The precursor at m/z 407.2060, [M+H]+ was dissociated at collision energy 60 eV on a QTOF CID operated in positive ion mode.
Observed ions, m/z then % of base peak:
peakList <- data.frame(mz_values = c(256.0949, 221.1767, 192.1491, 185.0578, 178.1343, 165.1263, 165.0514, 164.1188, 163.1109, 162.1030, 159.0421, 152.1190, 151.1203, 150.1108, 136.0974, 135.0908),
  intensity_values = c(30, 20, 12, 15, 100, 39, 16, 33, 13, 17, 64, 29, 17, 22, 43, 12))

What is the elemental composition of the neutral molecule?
C21H25F3N4O
Known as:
1-{4-[6-methyl-2-(propan-2-yl)pyrimidin-4-yl]piperazin-1-yl}-2-[3-(trifluoromethyl)phenyl]ethan-1-one
Structure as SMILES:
Cc1cc(N2CCN(C(=O)Cc3cccc(C(F)(F)F)c3)CC2)nc(C(C)C)n1
